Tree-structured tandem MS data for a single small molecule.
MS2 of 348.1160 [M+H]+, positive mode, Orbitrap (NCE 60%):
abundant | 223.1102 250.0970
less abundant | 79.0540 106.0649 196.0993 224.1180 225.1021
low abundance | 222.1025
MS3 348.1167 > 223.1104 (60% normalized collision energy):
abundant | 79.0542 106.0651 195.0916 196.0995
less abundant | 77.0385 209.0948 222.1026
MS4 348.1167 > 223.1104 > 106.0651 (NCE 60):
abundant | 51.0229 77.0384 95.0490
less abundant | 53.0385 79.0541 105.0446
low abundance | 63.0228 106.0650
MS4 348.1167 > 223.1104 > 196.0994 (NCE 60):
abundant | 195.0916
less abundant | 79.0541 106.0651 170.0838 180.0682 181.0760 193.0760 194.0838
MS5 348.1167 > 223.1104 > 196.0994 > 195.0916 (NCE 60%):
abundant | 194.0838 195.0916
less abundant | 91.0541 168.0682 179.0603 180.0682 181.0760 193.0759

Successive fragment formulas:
C20H18N3OS+ -(C6H5OS)-> C14H13N3+ -(C7H5N2)-> C7H8N+
C20H18N3OS+ -(C6H5OS)-> C14H13N3+ -(CHN)-> C13H12N2+ -(H)-> C13H11N2+
{"formula": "C20H17N3OS", "smiles": "Cc1ccc2nc(-c3ccc(NC(=O)Cc4cccs4)cc3)[nH]c2c1"}
